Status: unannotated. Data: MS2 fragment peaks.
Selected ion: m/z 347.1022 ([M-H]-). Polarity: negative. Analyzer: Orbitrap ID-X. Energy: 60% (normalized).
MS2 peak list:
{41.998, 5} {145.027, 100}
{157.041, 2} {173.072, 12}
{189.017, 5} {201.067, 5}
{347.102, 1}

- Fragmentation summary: 201.067 C11H9N2O2-; 173.072 C10H9N2O-; 145.027 C7H4F3-; 41.998 CNO-
- Which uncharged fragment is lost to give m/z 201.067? C7H5F3
- Do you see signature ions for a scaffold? 41.998 = cyanate
- Candidate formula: C18H15F3N2O2
- Resolved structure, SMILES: O=C(Nc1cccc(N2CCCC2=O)c1)c1ccc(C(F)(F)F)cc1
